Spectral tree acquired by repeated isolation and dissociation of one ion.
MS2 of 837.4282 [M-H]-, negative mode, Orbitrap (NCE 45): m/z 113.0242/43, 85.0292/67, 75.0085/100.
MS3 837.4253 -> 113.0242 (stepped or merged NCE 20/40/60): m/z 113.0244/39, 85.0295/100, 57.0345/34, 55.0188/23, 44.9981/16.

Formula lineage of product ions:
C43H65O16- -(C38H60O13)-> C5H5O3-
Formula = C43H66O16
Class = Lipids and lipid-like molecules > Prenol lipids > Terpene glycosides
Smiles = COC(=O)C1(C)CCC2(C(=O)OC3OC(CO)C(O)C(O)C3O)CCC3(C)C(=CCC4C5(C)CCC(OC6OC(C(=O)O)C(O)C(O)C6O)C(C)(C)C5CCC43C)C2C1
